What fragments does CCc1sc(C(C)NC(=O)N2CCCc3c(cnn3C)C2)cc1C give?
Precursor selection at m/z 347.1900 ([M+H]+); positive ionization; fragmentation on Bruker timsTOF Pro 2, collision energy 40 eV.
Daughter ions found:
strong (>30%): 109.076 [C6H9N2+] 153.074 [C9H13S+]
medium (5-30%): 178.098 [C9H12N3O+] 125.042 [C7H9S+] 152.119 [C8H14N3+]
weak (<5%): 138.051 [C8H10S+] 119.086 195.125 [C9H15N4O+] 123.092 [C7H11N2+] 111.027 [C6H7S+]
Collision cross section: 181.9
